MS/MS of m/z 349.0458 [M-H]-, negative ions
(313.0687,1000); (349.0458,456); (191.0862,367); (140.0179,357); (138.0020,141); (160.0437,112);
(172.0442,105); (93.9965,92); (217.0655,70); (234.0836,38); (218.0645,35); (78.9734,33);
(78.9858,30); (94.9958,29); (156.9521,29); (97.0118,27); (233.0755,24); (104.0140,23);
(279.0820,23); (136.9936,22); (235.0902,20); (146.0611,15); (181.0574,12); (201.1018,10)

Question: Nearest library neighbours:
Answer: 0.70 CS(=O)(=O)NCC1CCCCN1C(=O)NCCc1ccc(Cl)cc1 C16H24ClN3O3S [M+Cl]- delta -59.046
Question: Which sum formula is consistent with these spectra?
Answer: C13H19ClN2O3S2
Question: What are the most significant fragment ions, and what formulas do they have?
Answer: 313.0687 C13H17N2O3S2-, 217.0655 C8H13N2O3S-, 191.0862 C7H15N2O2S-, 172.0442 C7H10NO2S-, 160.0437 C6H10NO2S-, 140.0179 C6H6NOS-, 138.0020 C6H4NOS-, 93.9965 CH4NO2S-
Question: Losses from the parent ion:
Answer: ClH (hydrogen chloride) to 313.0687
Question: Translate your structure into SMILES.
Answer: O=S(C)(=O)NC1CCCC1CNC(=O)Cc1ccc(Cl)s1
Question: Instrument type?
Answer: Bruker timsTOF Pro 2
Question: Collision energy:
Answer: 20/40/60 eV combined
Question: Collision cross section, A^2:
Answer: 179.1
